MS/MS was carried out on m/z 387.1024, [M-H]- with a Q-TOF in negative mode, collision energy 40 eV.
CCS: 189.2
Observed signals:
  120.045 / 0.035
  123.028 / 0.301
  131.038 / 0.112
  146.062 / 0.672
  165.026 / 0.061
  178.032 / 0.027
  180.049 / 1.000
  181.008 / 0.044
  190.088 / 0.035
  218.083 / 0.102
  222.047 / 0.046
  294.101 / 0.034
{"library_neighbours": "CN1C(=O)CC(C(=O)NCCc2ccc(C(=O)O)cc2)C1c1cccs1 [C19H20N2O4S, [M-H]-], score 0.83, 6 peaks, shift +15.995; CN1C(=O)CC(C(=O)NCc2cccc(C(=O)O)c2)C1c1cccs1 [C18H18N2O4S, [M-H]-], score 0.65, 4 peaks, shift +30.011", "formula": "C19H20N2O5S", "fragments": "180.049 C9H10NOS-, 146.062 C9H8NO-, 123.028 C7H7S-", "rdbe": "11", "groups": "carboxylic acid; amide; lactam; methoxy; benzene ring; thiophene", "smiles": "COc1ccc(CNC(=O)C2CC(=O)N(C)C2c2cccs2)cc1C(=O)O", "name": "2-methoxy-5-({[1-methyl-5-oxo-2-(thiophen-2-yl)pyrrolidin-3-yl]formamido}methyl)benzoic acid"}
